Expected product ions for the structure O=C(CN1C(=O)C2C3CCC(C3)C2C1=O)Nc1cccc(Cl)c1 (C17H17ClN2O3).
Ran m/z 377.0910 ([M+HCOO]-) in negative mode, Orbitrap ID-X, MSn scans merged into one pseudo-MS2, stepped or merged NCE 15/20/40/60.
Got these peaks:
strong (>30%): 164.0714 [C9H10NO2-] 331.0853 [C17H16ClN2O3-]
medium (5-30%): 178.0870 [C10H12NO2-] 126.0113 [C6H5ClN-] 204.0662 [C11H10NO3-] 41.9983 [CNO-] 148.0765 [C9H10NO-] 151.9906 [C7H3ClNO-]
